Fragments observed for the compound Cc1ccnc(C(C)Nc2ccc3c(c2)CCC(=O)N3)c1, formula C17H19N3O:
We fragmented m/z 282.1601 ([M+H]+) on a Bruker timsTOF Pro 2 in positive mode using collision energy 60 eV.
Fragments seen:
strong (>30%): 92.0498 120.0812 133.0763 134.0836
medium (5-30%): 106.0654 107.0722 162.0793
